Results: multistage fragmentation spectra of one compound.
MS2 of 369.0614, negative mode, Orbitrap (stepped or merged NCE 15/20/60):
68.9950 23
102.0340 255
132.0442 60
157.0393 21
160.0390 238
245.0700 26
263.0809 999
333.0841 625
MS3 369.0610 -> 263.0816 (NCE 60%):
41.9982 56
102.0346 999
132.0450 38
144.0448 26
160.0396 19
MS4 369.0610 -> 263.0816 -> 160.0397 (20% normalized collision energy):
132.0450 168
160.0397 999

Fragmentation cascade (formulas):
C17H13ClF3N2O2- -(CH2ClF3)-> C16H11N2O2- -(C7H5N)-> C9H6NO2-
Adduct: [M+Cl]-
What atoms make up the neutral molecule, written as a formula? C17H13F3N2O2
Please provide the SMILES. N#Cc1cccc(C(=O)NCC(O)(c2ccccc2)C(F)(F)F)c1
